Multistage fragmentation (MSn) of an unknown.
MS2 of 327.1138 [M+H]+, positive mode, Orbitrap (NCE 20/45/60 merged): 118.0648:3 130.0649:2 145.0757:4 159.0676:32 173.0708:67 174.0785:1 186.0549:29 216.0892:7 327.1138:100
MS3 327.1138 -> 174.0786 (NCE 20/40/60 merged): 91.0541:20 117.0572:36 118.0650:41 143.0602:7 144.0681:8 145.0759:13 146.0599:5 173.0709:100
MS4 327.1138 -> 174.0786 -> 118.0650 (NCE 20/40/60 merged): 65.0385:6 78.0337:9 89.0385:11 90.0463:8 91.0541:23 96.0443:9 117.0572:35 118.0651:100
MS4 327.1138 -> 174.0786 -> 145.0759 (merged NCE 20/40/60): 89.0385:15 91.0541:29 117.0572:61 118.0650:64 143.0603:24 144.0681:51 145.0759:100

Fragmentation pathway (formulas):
C18H16FN2O3+ -(C8H6FO2)-> C10H10N2O+ -(C2H2NO)-> C8H8N+
C18H16FN2O3+ -(C8H6FO2)-> C10H10N2O+ -(CHO)-> C9H9N2+
{"formula": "C18H15FN2O3", "smiles": "O=C(COc1ccc(F)cc1)NCc1ccnc(-c2ccco2)c1"}
